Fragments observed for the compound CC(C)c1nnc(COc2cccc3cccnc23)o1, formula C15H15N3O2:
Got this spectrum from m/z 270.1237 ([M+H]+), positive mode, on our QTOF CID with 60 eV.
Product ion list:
<mz>77.0390 89.0391 90.0467 101.0390 103.0546 116.0497 117.0576 128.0498 130.0653 144.0445 145.0525 158.0605</mz>
<intensity>6 13 20 8 3 4 100 16 6 5 18 7</intensity>
<ann>"C6H5+" "" "" "" "" "C8H6N+" "C8H7N+" "C9H6N+" "C9H8N+" "C9H6NO+" "C9H7NO+" "C10H8NO+"</ann>
Collision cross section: 161.6
